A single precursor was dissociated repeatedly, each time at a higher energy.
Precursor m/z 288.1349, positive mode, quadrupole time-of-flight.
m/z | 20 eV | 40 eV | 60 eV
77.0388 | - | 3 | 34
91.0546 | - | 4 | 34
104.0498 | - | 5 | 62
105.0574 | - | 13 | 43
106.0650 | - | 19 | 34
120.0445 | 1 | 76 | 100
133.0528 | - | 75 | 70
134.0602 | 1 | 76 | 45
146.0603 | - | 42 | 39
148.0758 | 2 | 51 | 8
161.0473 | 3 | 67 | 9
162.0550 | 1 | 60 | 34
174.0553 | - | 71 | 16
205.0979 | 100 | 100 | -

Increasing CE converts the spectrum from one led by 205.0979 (C11H13N2O2+) to one led by 120.0445 (C7H6NO+).
1. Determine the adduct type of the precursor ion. [M+H]+
2. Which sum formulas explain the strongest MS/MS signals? 205.0979 C11H13N2O2+, 174.0553 C10H8NO2+, 162.0550 C9H8NO2+, 161.0473 C9H7NO2+, 148.0758 C9H10NO+, 146.0603 C9H8NO+, 134.0602 C8H8NO+, 133.0528 C8H7NO+
3. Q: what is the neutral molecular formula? C15H17N3O3
4. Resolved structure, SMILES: CNC(=O)C1CN(Cc2cc(C)on2)c2ccccc2O1
